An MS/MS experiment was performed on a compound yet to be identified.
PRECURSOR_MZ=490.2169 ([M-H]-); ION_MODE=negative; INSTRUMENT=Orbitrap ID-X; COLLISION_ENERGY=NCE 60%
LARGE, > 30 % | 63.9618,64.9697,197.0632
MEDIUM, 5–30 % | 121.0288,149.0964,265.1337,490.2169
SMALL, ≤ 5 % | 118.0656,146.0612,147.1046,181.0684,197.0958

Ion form [M-H]-; neutral M computed as 490.2169 + 1.0073 = 491.2242.
5 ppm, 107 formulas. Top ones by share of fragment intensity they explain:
C28H33N3O3S -0.2 ppm, 100%
C24H37F3NO2PS +1.4 ppm, 100%
C15H32F3N9O4S -1.7 ppm, 99%
Fragment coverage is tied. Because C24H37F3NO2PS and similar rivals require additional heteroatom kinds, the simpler C28H33N3O3S is chosen (-0.2 ppm; RDBE 14).
Observed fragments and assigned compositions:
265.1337 C17H17N2O-, loss of C11H15NO2S
197.0632 C10H13O2S-, loss of C18H19N3O
118.0656 C8H8N-, loss of C20H24N2O3S
64.9697 HO2S-, loss of C28H31N3O
63.9618 O2S-, loss of C28H32N3O
These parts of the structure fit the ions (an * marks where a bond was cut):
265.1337 *c1ccc(C(=O)N2CCN(c3ccccc3)CC2)cc1
197.0632 *S(=O)(=O)c1ccc(C(C)(C)C)cc1
Pretty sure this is CC(C)(C)c1ccc(S(=O)(=O)NCc2ccc(C(=O)N3CCN(c4ccccc4)CC3)cc2)cc1 - formula checks out as C28H33N3O3S.
